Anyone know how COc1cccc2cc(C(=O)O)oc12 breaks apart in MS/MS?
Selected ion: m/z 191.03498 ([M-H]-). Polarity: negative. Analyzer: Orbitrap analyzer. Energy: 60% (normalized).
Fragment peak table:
{"ms2": {"44.99773": 61,"104.02618": 999,"132.02098": 750}}
